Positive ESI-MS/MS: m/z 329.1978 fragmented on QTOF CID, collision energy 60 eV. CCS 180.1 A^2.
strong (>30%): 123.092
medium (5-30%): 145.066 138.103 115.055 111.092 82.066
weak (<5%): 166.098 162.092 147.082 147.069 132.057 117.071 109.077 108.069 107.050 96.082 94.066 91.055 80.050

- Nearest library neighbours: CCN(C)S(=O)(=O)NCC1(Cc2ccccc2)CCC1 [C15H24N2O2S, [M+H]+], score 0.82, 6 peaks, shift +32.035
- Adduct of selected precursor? [M+H]+
- What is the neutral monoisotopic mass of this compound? 328.1899
- Which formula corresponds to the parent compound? C18H24N4O2
- Structurally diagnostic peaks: 91.055 = benzyl/tropylium
- Any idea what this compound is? 1-amino-4-methoxy-N-[(1,3,5-trimethyl-1H-pyrazol-4-yl)methyl]-2,3-dihydro-1H-indene-1-carboxamide
- What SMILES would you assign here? COc1cccc2c1CCC2(N)C(=O)NCc1c(C)nn(C)c1C
